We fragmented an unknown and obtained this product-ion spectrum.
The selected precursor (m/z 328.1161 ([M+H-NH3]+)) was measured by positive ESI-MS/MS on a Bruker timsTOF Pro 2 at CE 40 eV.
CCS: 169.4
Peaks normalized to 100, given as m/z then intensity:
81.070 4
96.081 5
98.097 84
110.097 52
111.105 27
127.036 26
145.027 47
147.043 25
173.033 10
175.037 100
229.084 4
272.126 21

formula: C16H19F3N2O3
smiles: CN(C(=O)COc1cccc(C(F)(F)F)c1)C1(C(N)=O)CCCC1
